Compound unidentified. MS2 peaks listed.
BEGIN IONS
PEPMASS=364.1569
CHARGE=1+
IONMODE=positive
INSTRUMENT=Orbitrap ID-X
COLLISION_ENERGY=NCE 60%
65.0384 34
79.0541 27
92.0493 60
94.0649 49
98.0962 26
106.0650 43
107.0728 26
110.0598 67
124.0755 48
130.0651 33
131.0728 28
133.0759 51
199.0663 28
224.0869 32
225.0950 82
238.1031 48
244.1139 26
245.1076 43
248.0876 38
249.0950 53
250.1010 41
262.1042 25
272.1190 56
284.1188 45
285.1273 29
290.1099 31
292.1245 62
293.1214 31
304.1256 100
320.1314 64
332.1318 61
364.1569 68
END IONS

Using [M+H]+, the arithmetic 364.1569 - 1.0073 gives 363.1496 Da for M.
Candidates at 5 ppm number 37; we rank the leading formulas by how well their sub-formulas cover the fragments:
C13H26N5O3PS +0.6 ppm, 98%
C12H22FN7O3S +2.0 ppm, 98%
C20H18FN5O +0.2 ppm, 97%
Fragment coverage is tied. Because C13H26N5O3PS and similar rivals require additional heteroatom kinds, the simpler C20H18FN5O is chosen (+0.2 ppm; RDBE 14).
Formulas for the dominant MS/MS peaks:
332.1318 C19H15FN5+, loss of CH4O
320.1314 C18H15FN5+, loss of C2H4O
94.0649 C6H8N+, loss of C14H11FN4O
92.0493 C6H6N+, loss of C14H13FN4O
These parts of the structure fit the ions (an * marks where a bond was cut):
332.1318 *Cn1cc(-c2cc(-c3cn[nH]c3-c3cccc(C)n3)ccc2F)cn1
320.1314 *n1cc(-c2cc(-c3cn[nH]c3-c3cccc(C)n3)ccc2F)cn1
94.0649 *c1cccc(C)n1
92.0493 *c1cccc(C)n1
Formula C20H18FN5O - structure Cc1cccc(-c2[nH]ncc2-c2ccc(F)c(-c3cnn(CCO)c3)c2)n1.
